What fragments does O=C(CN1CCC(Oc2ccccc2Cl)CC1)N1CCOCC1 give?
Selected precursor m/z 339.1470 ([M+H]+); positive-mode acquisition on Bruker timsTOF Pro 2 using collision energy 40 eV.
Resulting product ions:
224.0839 100
96.0817 25
97.0883 13
181.0421 5
100.0762 4
98.0965 4
141.0105 3
146.0722 2
125.0167 2
